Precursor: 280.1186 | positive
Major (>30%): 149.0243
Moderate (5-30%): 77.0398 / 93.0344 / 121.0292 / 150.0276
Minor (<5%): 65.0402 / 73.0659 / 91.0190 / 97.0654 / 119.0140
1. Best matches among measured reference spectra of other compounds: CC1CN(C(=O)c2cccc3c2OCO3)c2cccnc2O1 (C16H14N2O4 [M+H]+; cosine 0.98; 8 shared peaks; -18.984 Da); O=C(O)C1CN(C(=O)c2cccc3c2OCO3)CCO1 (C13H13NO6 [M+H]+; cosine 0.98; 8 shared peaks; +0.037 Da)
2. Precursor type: [M+H]+
3. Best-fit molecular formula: C14H17NO5
4. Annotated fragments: 149.0243 C8H5O3+; 121.0292 C7H5O2+; 93.0344 C6H5O+; 91.0190 C6H3O+; 77.0398 C6H5+
5. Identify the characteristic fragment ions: 77.0398 = phenyl
6. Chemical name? 3-[(1,3-dioxaindan-4-yl)formamido]-3-methylpentanoic acid
7. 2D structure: CCC(C)(CC(=O)O)NC(=O)c1cccc2c1OCO2
8. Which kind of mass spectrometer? Bruker timsTOF Pro 2
9. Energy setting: 60 eV
10. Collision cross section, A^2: 160.5
